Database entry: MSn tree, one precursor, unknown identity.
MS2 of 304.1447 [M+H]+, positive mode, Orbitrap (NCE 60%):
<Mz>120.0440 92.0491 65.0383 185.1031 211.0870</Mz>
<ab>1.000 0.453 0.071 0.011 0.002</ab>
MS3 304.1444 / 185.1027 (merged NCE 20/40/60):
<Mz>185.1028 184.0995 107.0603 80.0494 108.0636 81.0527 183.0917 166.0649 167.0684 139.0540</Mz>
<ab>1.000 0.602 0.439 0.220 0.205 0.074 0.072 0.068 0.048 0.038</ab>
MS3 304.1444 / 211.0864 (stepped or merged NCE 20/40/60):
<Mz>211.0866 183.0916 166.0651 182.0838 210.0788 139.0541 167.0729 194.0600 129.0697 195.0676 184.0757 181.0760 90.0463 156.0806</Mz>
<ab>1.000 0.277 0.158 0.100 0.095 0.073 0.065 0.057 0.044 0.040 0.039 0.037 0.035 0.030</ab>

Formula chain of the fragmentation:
C19H18N3O+, minus C6H7N gives C13H11N2O+
Molecular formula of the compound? C19H17N3O. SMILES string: Nc1ccccc1C(=O)Nc1ccc(Nc2ccccc2)cc1.
